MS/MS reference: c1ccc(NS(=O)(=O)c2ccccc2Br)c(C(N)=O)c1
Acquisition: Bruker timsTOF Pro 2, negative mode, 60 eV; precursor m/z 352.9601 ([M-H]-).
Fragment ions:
78.920:100 <Br->, 166.066:29, 117.045:14 <C7H5N2->, 92.051:7 <C6H6N->, 91.044:6 <C6H5N->, 191.060:5, 117.051:4, 132.032:3, 116.038:3 <C7H4N2->
CCS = 163.7
